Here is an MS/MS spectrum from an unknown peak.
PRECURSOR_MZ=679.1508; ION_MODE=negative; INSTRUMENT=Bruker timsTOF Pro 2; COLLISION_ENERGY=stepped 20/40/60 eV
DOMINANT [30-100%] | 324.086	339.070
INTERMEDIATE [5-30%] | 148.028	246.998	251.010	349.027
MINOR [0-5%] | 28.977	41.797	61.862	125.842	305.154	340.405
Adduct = [2M-H]-
Neutral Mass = 340.0783
Precursor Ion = C28H21F6N8O6-
Formula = C14H11F3N4O3
Rdbe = 10
Groups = amide; benzene ring; pyrazole; trifluoromethyl
Smiles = CCn1cc(C(=O)Nc2ccc3oc(=O)[nH]c3c2)c(C(F)(F)F)n1
